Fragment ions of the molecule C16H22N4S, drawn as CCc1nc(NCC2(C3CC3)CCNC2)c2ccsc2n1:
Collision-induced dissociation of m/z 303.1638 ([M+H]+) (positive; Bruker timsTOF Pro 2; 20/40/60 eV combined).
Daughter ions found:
0-5% at m/z 82.065 [C5H8N+], 95.086 [C7H11+], 110.096 [C7H12N+].
5-30% at m/z 96.081 [C6H10N+], 124.113 [C8H14N+], 135.002 [C6H3N2S+], 163.033 [C8H7N2S+], 165.049 [C8H9N2S+], 180.060 [C8H10N3S+], 192.060 [C9H10N3S+].
30-100% at m/z 303.164 [C16H23N4S+].
